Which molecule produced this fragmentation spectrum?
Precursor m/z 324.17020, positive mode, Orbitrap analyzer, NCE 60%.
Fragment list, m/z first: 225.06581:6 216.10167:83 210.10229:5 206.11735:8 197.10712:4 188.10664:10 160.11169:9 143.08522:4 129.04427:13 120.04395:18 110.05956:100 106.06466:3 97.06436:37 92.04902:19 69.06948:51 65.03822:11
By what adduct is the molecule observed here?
[M+H]+
Candidate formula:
C19H21N3O2
In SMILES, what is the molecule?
Cc1ccnc(NC(=O)c2cccc(NC(=O)C3CCCC3)c2)c1
